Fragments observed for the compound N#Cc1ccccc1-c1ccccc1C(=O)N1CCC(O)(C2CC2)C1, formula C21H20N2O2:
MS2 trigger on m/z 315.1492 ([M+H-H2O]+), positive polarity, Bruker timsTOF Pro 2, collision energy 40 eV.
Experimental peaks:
Tall (> 30 %): m/z 178.066 / 206.061
Medium (5–30 %): m/z 151.055 / 177.058
CCS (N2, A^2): 172.7
